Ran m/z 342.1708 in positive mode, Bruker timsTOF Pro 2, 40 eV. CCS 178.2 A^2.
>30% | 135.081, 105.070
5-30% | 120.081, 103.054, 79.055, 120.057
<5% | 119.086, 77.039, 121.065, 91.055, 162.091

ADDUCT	[M+H]+
FORMULA	C20H23NO4
SMILES	c1cccc(OC)c1C(C)NC(=O)CC(C)(C(=O)O)c1ccccc1
